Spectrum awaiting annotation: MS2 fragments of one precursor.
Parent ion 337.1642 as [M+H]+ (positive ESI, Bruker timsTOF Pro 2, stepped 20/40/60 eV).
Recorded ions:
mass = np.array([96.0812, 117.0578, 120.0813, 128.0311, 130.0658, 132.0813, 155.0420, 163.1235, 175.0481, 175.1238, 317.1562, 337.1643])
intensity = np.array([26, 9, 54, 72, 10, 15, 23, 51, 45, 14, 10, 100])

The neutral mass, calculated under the [M+H]+ assumption, is 337.1642 - 1.0073 = 336.1569 Da.
How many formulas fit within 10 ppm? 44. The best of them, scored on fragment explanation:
C14H20F4N4O -1.2 ppm, 94%
C17H19F3N4 +2.2 ppm, 97%
C12H22F2N6OS +7.5 ppm, 83%
C14H23F3N4S -7.8 ppm, 94%
best_formula=C17H19F3N4 ppm_error=+2.2 rdbe=9
Which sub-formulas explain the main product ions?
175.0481 C7H6F3N2+, loss of C10H14N2
163.1235 C10H15N2+, loss of C7H5F3N2
128.0311 C6H4F2N+, loss of C11H16FN3
120.0813 C8H10N+, loss of C9H10F3N3
96.0812 C6H10N+, loss of C11H10F3N3
Confirmed: CN1CCC(CNc2ncccc2C(F)(F)F)C1c1cccnc1 (C17H19F3N4).
